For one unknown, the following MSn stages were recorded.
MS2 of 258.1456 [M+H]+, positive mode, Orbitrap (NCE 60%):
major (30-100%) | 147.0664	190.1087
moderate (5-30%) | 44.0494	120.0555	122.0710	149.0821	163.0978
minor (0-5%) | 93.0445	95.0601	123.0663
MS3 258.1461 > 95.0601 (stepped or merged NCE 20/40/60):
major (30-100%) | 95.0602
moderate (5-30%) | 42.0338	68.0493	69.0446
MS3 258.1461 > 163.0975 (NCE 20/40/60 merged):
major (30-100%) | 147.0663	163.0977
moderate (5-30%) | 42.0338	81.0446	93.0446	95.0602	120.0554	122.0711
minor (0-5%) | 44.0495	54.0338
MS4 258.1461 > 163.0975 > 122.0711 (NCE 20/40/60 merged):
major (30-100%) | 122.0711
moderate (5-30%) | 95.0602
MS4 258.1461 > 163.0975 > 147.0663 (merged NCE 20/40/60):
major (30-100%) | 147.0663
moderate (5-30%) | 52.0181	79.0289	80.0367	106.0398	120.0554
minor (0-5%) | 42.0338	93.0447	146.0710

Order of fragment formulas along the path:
C12H16N7+ -(C7H9N5)-> C5H7N2+
FORMULA	C12H15N7
SMILES	Cc1nc(NCCn2cccn2)c2cnn(C)c2n1
